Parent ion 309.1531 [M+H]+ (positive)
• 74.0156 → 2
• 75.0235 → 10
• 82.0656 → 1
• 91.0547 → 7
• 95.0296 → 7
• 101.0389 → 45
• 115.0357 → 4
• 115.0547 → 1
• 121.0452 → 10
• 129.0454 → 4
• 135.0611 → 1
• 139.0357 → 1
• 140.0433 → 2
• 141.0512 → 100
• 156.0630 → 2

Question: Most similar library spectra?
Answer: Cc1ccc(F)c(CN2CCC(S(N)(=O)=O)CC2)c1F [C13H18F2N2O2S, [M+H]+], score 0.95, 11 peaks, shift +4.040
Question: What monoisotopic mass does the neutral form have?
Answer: 308.1449
Question: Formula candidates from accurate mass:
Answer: C12H19F3N4O2 (-0.6 ppm), C17H22ClFN2 (+0.9 ppm), C15H18F2N4O (+3.1 ppm), C10H18F6N4 (+7.3 ppm), C14H20N4O4 (-8.5 ppm); 27 CHNOPSFCl formulas within 10 ppm
Question: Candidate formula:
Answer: C15H18F2N4O
Question: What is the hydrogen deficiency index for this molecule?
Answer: 8
Question: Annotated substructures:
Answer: alcohol; tertiary amine; benzene ring; pyrrolidine; aryl fluoride
Question: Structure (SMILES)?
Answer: Cc1ccc(F)c(CN2CCC(O)(Cn3ccnn3)C2)c1F
Question: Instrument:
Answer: Bruker timsTOF Pro 2
Question: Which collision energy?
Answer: 60 eV
Question: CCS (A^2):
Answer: 165.6
